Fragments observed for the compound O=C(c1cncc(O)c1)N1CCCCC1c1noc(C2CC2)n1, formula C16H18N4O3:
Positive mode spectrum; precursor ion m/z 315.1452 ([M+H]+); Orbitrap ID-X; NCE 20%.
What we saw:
[122.0237, 40](C6H4NO2+) [205.0974, 100](C11H13N2O2+) [247.1193, 8](C12H15N4O2+) [315.1458, 16](C16H19N4O3+)
